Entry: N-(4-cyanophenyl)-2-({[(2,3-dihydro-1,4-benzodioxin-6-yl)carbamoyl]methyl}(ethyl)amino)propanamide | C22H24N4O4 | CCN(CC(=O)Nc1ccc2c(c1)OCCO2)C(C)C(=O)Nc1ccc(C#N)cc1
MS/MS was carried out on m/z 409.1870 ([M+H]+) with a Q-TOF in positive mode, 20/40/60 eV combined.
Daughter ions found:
productMz = { 72.0809,84.0809,131.0610,145.0765,164.0714,178.0870,230.1296,263.1399,409.1869 };
intensity = { 23,35,16,3,5,15,40,100,15 };
CCS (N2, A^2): 210.0
